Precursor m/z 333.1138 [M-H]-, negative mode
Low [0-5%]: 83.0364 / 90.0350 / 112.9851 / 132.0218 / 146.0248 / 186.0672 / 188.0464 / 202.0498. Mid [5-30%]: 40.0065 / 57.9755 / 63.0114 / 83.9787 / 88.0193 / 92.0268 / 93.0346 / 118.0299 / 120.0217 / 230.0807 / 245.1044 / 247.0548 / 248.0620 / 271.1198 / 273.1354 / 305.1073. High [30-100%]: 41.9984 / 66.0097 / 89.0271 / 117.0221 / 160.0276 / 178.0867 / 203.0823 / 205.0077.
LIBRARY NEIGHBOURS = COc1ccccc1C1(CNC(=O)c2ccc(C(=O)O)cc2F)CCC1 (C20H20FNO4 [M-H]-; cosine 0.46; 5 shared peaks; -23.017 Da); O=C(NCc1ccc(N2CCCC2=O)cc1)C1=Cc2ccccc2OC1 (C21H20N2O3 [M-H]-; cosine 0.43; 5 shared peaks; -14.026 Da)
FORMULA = C14H18N6O2S
FRAGMENTS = 205.0077 C9H5N2O2S-, 178.0867 C10H12NO2-, 118.0299 C7H4NO-, 117.0221 C7H3NO-, 89.0271 C6H3N-, 88.0193 C6H2N-, 66.0097 C2N3-, 41.9984 CNO-
DIAGNOSTIC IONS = 41.9984 = cyanate
SMILES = CCCOc1ccc(C(=O)NC(=S)Nc2nnn(CC)n2)cc1
INSTRUMENT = Orbitrap ID-X, MSn scans merged into one pseudo-MS2
COLLISION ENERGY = stepped or merged NCE 15/20/40/60
